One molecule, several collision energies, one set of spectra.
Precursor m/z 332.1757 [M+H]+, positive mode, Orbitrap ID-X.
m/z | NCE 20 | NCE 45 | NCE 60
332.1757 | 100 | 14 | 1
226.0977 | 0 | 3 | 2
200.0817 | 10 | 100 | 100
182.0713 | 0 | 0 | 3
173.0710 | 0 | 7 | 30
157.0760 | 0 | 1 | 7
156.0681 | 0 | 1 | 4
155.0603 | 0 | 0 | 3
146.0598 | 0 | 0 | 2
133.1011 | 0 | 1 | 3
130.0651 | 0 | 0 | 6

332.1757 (C21H22N3O+) is most intense at low collision energy but is overtaken by 200.0817 (C11H10N3O+) at high collision energy.
Question: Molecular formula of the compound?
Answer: C21H21N3O
Question: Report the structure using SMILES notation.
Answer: Cc1ccc(C(C)NC(=O)c2ccc(-c3cccnc3)nc2)c(C)c1
